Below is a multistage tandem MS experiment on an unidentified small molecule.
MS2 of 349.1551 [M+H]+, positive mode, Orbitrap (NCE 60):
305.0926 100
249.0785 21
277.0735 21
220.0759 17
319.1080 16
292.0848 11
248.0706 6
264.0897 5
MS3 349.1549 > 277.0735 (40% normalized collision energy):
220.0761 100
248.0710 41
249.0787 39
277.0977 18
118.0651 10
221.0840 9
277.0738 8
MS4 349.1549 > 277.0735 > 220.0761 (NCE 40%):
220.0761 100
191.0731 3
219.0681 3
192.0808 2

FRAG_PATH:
C21H21N2O3+ -(C4H10N)-> C17H11NO3+ -(C2HO2)-> C15H10NO+
Q: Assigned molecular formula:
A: C21H20N2O3
Q: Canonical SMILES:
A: CCN(CC)c1cc2oc(=O)c(-c3nc4ccccc4o3)cc2cc1C
Q: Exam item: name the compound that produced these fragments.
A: EMI56
